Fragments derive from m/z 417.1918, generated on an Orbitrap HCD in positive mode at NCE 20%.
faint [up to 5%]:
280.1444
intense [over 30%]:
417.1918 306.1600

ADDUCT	[M+H]+
CANDIDATE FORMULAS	C24H24N4O3 (-0.8 ppm), C9H25F5N10OS (-2.0 ppm), C19H33ClF3O2P (-3.3 ppm); 64 CHNOPSFCl formulas within 5 ppm
FORMULA	C24H24N4O3
PRECURSOR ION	C24H25N4O3+
GROUPS	amide, benzene ring, furan, imidazole
SMILES	CCN(C(=O)Cn1c(C(C)NC(=O)c2ccco2)nc2ccccc21)c1ccccc1
